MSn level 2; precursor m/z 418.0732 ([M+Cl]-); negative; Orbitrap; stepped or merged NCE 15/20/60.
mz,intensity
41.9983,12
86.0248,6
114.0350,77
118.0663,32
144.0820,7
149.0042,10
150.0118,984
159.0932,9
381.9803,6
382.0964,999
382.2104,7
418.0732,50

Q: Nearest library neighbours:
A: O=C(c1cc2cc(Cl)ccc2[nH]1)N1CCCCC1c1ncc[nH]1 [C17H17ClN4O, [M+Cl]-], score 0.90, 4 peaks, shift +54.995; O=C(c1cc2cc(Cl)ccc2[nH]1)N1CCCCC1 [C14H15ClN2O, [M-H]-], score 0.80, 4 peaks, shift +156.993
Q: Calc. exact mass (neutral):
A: 383.1037
Q: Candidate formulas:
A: C20H18ClN3O3 (+0.3 ppm), C16H16F3N5OS (+2.7 ppm), C10H18F5N5O3S (-3.3 ppm), C9H21Cl2F2N7O3 (-3.4 ppm), C10H25Cl2FN5O3P (-4.7 ppm); 67 CHNOPSFCl formulas within 5 ppm
Q: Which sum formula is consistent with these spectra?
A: C20H18ClN3O3
Q: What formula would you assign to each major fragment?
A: 382.0964 C20H17ClN3O3-; 150.0118 C8H5ClN-; 114.0350 C8H4N-
Q: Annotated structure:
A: CC(NC(=O)c1cc2cc(Cl)ccc2[nH]1)c1cccc(N2CCOC2=O)c1
